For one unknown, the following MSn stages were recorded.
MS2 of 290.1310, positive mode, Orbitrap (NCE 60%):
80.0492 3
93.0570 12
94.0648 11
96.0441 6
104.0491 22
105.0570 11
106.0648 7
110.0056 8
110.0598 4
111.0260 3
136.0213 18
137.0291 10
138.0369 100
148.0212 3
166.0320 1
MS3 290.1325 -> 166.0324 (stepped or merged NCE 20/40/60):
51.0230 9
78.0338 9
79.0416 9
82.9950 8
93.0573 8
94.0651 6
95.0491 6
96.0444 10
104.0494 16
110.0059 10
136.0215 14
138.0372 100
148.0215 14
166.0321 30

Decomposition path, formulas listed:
C15H20N3OS+ -(C7H12N2)-> C8H8NOS+
1. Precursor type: [M+H]+
2. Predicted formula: C15H19N3OS
3. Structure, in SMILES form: CCSc1cccnc1C(=O)N1CCC(C)(C#N)CC1
